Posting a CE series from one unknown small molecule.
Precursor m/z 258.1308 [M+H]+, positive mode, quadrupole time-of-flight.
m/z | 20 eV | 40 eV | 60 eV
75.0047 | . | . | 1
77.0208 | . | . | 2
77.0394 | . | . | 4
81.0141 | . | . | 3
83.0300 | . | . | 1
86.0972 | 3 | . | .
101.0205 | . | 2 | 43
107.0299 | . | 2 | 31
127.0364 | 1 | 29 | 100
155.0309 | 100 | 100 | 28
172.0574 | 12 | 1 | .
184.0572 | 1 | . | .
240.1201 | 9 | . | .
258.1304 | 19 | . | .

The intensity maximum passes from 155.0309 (C8H5F2O+) at low energy to 127.0364 (C7H5F2+) at high energy.
Fragmentation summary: 172.0574 C8H8F2NO+, 155.0309 C8H5F2O+, 127.0364 C7H5F2+
Give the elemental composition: C13H17F2NO2
Predicted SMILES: Cc1cc(C(=O)NC(CO)C(C)C)c(F)cc1F
